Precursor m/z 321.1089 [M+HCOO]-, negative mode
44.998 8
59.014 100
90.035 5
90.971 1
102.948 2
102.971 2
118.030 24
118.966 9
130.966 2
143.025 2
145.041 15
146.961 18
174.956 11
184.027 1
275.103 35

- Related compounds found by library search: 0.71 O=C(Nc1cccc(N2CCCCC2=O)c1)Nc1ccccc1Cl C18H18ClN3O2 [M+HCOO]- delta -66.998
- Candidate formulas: C14H16N2O4 (-1.1 ppm), C10H20F3O3P (+1.7 ppm), C9H17ClN6O2 (+2.0 ppm), C15H17FN2S (+3.8 ppm); 11 CHNOPSFCl formulas within 5 ppm
- Molecular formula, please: C14H16N2O4
- Can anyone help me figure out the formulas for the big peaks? 275.103 C14H15N2O4-; 145.041 C8H5N2O-; 118.030 C7H4NO-; 90.035 C6H4N-; 59.014 C2H3O2-; 44.998 CHO2-
- Elucidated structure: CC(=O)N(O)C1c2cc(C#N)ccc2OC(C)(C)C1O
- Which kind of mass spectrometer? Orbitrap ID-X, MSn scans merged into one pseudo-MS2
- CE: stepped or merged NCE 15/20/40/60
